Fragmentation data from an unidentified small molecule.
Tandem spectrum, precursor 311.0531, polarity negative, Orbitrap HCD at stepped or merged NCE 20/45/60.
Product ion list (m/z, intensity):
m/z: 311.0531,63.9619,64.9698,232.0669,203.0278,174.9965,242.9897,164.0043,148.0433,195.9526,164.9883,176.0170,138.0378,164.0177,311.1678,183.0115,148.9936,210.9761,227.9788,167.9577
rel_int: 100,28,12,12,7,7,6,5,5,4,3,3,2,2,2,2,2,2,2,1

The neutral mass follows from [M-H]- as 311.0531 + 1.0073 = 312.0604 Da.
5 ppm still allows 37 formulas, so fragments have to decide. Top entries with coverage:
C7H15F3N2O6S +0.3 ppm, 84%
C13H16N2O3S2 +0.5 ppm, 98%
C12H18ClFO4S +1.7 ppm, 75%
C8H11F3N6O2S -4.0 ppm, 69%
Assigned: C13H16N2O3S2; ppm error +0.5; rings + double bonds 7.
Explaining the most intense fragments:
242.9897 C8H7N2O3S2-, loss of C5H8
195.9526 C7H2NO2S2-, loss of C6H13NO
148.0433 C5H10NO2S-, loss of C8H5NOS
64.9698 HO2S-, loss of C13H14N2OS
63.9619 O2S-, loss of C13H15N2OS
The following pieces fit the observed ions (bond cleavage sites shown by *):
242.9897 *NS(=O)(=O)c1ccc2c(c1)sc(=O)n2C
148.0433 *S(=O)(=O)NC1CCCC1
So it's O=S(=O)(NC1CCCC1)c1ccc2c(c1)sc(=O)n2C, which fits C13H16N2O3S2.
